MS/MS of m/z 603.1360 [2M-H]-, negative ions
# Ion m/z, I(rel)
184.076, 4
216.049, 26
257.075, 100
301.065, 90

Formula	C15H14N2O3S
Name	2-{[(2,3-dihydro-1H-inden-5-yl)formamido]methyl}-1,3-thiazole-4-carboxylic acid
Smiles	O=C(NCc1nc(C(=O)O)cs1)c1ccc2c(c1)CCC2
Instrument	Bruker timsTOF Pro 2
Collision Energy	20/40/60 eV combined
Ccs	245.5
